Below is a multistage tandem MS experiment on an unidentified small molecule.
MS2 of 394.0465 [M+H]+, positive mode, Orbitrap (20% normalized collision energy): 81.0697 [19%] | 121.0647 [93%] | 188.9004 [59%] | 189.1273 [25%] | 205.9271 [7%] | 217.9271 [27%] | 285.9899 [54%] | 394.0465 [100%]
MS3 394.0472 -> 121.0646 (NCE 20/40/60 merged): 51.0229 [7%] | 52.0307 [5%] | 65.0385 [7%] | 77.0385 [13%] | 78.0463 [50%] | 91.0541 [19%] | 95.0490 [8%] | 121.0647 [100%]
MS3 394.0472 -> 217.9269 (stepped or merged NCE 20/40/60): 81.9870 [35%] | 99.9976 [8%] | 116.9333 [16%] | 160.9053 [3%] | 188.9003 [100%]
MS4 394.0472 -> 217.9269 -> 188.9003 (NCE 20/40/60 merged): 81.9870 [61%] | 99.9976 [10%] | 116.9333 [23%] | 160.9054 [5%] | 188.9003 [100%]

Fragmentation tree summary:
C18H21BrNO2S+ -(C10H12BrNOS)-> C8H9O+
C18H21BrNO2S+ -(C12H16O)-> C6H5BrNOS+ -(CH3N)-> C5H2BrOS+
FORMULA: C18H20BrNO2S
SMILES: COc1ccc(C2CCCCN(C(=O)c3cc(Br)cs3)C2)cc1
